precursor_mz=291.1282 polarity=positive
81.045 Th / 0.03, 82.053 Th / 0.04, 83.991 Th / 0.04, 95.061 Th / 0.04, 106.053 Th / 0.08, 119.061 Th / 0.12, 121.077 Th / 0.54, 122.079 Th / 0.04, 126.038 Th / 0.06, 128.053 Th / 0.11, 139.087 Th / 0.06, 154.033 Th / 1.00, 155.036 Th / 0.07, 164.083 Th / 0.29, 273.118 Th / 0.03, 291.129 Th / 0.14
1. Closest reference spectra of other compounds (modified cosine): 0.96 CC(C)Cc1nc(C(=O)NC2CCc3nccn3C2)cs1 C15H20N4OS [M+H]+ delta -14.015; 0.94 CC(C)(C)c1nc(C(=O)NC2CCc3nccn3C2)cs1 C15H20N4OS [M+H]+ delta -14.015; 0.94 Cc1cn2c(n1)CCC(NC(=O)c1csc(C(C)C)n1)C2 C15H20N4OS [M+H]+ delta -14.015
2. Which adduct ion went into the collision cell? [M+H]+
3. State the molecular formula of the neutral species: C14H18N4OS
4. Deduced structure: O=C(NC1CCc2nccn2C1)c1csc(C(C)C)n1
5. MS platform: Bruker timsTOF Pro 2
6. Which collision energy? 40 eV
7. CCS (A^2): 173.1
